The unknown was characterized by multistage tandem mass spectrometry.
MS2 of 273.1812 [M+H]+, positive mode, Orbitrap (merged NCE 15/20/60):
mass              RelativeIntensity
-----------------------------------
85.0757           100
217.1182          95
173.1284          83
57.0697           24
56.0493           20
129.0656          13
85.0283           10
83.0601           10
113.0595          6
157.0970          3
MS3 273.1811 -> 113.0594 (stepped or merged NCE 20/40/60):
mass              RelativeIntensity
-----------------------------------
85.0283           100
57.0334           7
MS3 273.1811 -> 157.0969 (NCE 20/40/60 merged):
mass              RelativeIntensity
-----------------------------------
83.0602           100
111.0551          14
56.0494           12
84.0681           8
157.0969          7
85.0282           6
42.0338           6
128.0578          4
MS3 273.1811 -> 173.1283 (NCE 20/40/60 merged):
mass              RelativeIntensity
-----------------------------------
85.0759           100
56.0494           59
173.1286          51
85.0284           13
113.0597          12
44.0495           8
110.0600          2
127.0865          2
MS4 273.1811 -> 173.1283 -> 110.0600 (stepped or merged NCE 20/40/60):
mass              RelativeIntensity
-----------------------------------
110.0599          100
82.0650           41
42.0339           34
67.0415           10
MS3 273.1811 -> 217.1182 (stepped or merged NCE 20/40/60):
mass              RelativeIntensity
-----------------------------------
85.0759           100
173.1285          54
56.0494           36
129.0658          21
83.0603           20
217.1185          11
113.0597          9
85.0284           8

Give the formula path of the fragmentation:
C13H25N2O4+ -(C7H16N2O2)-> C6H9O2+
C13H25N2O4+ -(C6H12O2)-> C7H13N2O2+
C13H25N2O4+ -(C5H8O2)-> C8H17N2O2+ -(C2H9NO)-> C6H8NO+
C13H25N2O4+ -(C4H8)-> C9H17N2O4+
{"formula": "C13H24N2O4", "smiles": "C1CNC(CC(=O)OCC)CN1C(=O)OC(C)(C)C"}
